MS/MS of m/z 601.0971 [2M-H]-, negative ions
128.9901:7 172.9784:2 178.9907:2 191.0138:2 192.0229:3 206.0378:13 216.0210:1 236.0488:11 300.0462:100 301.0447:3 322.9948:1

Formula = C13H13ClFNO4
Precursor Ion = C26H25Cl2F2N2O8-
Fragments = 236.0488 C12H11ClNO2-, 206.0378 C11H9ClNO-, 128.9901 C6H3ClF-
Smiles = O=C(O)CC1CN(C(=O)c2cc(Cl)ccc2F)CCO1
Instrument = Bruker timsTOF Pro 2
Collision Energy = 20/40/60 eV combined
Ccs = 222.2
